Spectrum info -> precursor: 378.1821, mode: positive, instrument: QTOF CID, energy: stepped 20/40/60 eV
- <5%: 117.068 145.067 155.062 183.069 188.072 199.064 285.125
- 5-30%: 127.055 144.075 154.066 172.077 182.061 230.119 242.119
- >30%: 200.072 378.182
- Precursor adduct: [M+H]+
- Identify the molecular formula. C22H23N3O3
- Please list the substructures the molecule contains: urea; benzene ring; pyridine
- SMILES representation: CCCOc1ccc(Oc2ncccc2CNC(=O)Nc2ccccc2)cc1
